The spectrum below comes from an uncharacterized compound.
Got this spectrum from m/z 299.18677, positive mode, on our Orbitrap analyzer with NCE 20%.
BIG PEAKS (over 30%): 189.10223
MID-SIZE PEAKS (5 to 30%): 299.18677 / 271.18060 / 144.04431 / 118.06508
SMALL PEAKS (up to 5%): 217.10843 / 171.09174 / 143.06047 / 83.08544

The [M+H]+ assignment implies a neutral mass of 299.18677 - 1.0073 = 298.1795 Da.
Tolerance 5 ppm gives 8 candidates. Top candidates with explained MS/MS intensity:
C17H22N4O +0.4 ppm, 100%
C9H24ClFN8 -0.5 ppm, 12%
C17H30S2 +2.0 ppm, 3%
C9H26N6O3S +2.6 ppm, 11%
C14H23FN4O2 -3.4 ppm, 6%
We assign C17H22N4O, which fits the MS/MS peaks best (+0.4 ppm; RDBE = 9).
Fragment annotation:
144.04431 C9H6NO+, loss of C8H17N3
118.06508 C8H8N+, loss of C9H15N3O
The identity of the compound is CCN(C(=O)c1ccc(-n2ccnn2)cc1)C1CCCCC1, formula C17H22N4O.
